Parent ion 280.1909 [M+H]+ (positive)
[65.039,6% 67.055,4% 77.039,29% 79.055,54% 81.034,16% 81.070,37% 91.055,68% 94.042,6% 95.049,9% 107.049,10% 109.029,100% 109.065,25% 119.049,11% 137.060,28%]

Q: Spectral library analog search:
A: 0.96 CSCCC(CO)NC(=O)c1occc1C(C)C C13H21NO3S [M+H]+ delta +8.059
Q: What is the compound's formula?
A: C16H25NO3
Q: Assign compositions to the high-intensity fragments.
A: 109.029 C6H5O2+; 91.055 C7H7+; 79.055 C6H7+
Q: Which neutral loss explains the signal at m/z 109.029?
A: C10H21NO
Q: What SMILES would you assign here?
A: CC(C)c1ccoc1C(=O)NCC1(O)CCCC1(C)C
Q: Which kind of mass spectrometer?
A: Bruker timsTOF Pro 2
Q: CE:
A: 60 eV
Q: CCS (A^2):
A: 170.3
